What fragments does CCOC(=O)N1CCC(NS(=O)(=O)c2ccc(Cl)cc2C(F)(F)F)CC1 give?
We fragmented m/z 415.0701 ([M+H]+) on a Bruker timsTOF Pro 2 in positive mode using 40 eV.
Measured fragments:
| m/z | rel. int. | ion |
|---|---|---|
| 340.996 | 47 |  |
| 271.976 | 30 | C8H6ClF3NO2S+ |
| 251.970 | 28 |  |
| 242.949 | 130 | C7H3ClF3O2S+ |
| 219.964 | 39 |  |
| 178.988 | 54 | C7H3ClF3+ |
| 175.984 | 24 |  |
| 156.102 | 83 | C8H14NO2+ |
| 128.071 | 727 | C6H10NO2+ |
| 126.079 | 42 | C6H10N2O+ |
| 112.113 | 195 | C7H14N+ |
| 110.061 | 34 |  |
| 84.081 | 999 | C5H10N+ |
| 82.065 | 30 | C5H8N+ |
| 67.054 | 53 | C5H7+ |
CCS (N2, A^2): 180.2
